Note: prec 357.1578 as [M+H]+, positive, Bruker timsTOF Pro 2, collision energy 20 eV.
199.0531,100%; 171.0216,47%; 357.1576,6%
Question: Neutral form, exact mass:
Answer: 356.1503
Question: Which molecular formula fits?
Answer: C17H25ClN2O4
Question: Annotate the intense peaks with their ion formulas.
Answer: 199.0531 C10H12ClO2+, 171.0216 C8H8ClO2+
Question: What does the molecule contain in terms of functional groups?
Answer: amide; methoxy; tertiary amine; benzene ring; pyrrolidine; aryl chloride
Question: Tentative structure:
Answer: CCOc1c(Cl)cc(CN2CCCC2(COC)C(N)=O)cc1OC
